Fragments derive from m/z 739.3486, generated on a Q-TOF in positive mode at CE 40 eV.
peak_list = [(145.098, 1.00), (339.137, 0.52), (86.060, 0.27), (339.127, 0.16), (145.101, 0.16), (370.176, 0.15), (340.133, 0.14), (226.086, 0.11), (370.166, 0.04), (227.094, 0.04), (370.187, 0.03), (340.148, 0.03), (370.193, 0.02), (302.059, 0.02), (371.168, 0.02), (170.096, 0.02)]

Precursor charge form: [2M+H]+
What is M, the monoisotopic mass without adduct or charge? 369.1689
Q: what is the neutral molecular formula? C20H23N3O4
Deduce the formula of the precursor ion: C40H47N6O8+
Total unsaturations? 11
What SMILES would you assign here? CNC(=O)C1COCCN1C(=O)CNC(=O)Cc1cccc2ccccc12
